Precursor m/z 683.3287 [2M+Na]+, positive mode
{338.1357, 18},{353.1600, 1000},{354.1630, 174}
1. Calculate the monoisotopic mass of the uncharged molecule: 330.1692
2. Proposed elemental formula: C17H22N4O3
3. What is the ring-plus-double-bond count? 9
4. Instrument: Bruker timsTOF Pro 2
5. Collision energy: 60 eV
6. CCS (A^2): 246.9
